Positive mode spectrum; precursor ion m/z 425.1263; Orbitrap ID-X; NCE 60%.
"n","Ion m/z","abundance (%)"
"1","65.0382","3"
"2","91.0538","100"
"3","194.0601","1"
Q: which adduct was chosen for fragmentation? [M+H]+
Provide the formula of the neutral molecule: C23H21ClN2O4
Deduced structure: O=C(c1cc(=O)c(OCc2ccccc2)co1)N1CCN(c2cccc(Cl)c2)CC1
